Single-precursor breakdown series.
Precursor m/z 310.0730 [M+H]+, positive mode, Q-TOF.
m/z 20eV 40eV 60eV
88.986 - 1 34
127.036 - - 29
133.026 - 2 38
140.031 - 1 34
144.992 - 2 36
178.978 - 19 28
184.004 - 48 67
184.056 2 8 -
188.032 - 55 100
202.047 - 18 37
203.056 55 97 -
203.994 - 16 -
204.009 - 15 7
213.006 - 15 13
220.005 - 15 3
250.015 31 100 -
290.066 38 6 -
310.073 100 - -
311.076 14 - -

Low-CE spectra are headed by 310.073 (C12H15F3NO3S+); high-CE spectra are headed by 188.032 (C8H5F3NO+).
Major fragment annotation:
290.066 C12H14F2NO3S+; 250.015 C9H7F3NO2S+; 220.005 C8H5F3NOS+; 213.006 C9H5F2NOS+; 188.032 C8H5F3NO+; 133.026 C6H4F3+
What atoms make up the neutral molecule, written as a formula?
C12H14F3NO3S
Predicted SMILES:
CCCS(=O)(=O)N1CCOc2c1cccc2C(F)(F)F
Title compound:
4-(propane-1-sulfonyl)-8-(trifluoromethyl)-3,4-dihydro-2H-1,4-benzoxazine
